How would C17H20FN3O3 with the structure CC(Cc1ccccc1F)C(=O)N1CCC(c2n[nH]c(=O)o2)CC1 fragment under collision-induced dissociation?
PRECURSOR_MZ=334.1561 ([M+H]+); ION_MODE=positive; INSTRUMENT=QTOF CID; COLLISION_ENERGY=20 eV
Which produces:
170.093/100%;137.077/50%;334.157/48%;109.045/21%;165.072/5%;108.045/3%
